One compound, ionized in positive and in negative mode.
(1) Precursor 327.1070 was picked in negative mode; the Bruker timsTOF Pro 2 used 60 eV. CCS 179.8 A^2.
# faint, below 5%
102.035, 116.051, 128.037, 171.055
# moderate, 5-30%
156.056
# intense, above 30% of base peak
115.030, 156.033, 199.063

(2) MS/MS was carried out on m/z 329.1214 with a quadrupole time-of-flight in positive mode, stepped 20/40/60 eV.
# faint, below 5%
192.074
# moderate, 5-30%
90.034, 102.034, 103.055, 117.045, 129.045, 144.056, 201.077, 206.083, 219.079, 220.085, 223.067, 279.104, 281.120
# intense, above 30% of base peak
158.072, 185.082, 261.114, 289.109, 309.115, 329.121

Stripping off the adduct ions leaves 328.1143 from 327.1070 as [M-H]-; 328.1141 from 329.1214 as [M+H]+.
Deduce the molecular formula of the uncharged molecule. C17H14F2N4O. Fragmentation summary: from the [M+H]+ precursor, 309.115 C17H14FN4O+, 289.109 C17H13N4O+, 261.114 C16H13N4+, 185.082 C10H9N4+, 158.072 C9H8N3+. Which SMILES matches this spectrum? [nH]1nc(-c2cccc(NC(=O)C(F)(F)c3ccccc3)c2)nc1C. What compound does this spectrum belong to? 2,2-difluoro-N-[3-(5-methyl-1H-1,2,4-triazol-3-yl)phenyl]-2-phenylacetamide.
